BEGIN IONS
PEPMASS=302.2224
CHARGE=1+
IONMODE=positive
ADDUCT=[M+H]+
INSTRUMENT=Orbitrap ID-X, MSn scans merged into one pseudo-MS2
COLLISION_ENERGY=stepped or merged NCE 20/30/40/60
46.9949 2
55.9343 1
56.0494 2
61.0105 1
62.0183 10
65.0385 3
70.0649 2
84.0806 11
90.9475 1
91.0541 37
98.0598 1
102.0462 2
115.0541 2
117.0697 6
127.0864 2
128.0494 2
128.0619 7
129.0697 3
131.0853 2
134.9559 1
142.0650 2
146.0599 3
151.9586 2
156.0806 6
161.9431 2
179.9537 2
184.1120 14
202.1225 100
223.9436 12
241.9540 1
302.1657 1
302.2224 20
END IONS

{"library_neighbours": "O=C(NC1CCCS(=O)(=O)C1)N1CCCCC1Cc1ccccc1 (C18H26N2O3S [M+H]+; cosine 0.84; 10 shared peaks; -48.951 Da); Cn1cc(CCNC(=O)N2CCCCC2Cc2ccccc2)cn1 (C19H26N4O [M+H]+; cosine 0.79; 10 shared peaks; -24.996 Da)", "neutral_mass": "301.2154", "candidate_formulas": "C18H27N3O (-1.0 ppm), C13H27F4N3 (+3.4 ppm), C11H24FN9 (+4.2 ppm); 5 CHNOPSFCl formulas within 5 ppm", "formula": "C18H27N3O", "fragments": "202.1225 C13H16NO+; 184.1120 C13H14N+; 128.0619 C10H8+; 91.0541 C7H7+; 84.0806 C5H10N+", "rdbe": "7", "groups": "tertiary amine; urea; benzene ring; piperazine", "smiles": "CN1CCN(C(=O)N2CCCCC(c3ccccc3)C2)CC1"}
